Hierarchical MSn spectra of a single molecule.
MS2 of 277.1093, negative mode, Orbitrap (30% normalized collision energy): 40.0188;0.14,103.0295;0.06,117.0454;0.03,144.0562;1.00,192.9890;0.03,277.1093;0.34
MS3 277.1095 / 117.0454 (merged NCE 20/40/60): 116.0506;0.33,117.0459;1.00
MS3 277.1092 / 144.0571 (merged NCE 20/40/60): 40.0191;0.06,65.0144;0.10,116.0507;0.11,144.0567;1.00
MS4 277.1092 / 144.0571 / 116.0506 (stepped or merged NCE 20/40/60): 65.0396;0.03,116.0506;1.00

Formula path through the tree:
C16H13N4O-, minus C8H7NO gives C8H6N3-, minus N2 gives C8H6N-
1. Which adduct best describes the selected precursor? [M-H]-
2. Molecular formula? C16H14N4O
3. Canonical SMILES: O=C(NCc1ccccc1)c1cc(-c2ccncc2)n[nH]1
